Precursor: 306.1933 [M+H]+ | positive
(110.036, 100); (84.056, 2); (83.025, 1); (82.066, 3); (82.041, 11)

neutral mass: 305.1852
formula: C15H23N5O2
groups: urea; pyrazole
smiles: Cc1noc(C)c1CN(C)C(=O)Nc1cnn(CC(C)C)c1
instrument: Bruker timsTOF Pro 2
collision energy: 60 eV
ccs: 178.0
